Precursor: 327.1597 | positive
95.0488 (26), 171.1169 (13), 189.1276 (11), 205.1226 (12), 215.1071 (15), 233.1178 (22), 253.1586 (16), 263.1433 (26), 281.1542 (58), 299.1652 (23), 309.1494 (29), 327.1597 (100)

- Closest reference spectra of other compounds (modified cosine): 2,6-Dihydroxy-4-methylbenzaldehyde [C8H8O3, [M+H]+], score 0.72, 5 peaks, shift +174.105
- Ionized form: [M+H-2H2O]+
- What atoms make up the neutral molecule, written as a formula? C20H26O6
- Neutral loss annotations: H2O (water) to 309.1494, CO (carbon monoxide) to 299.1652, CH2O2 (formic acid (or H2O + CO)) to 281.1542
- From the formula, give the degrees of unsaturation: 8
- Superclass/class: Lipids and lipid-like molecules > Prenol lipids > Terpene lactones
- Metabolite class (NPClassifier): Terpenoids / Diterpenoids
- Write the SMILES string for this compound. CC1CC(O)C2(CO)C(CO)=CCCC2C12CC(c1ccoc1)OC2=O
- Which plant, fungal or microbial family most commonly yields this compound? Lamiaceae
- MS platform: Orbitrap ID-X
- CE: NCE 20
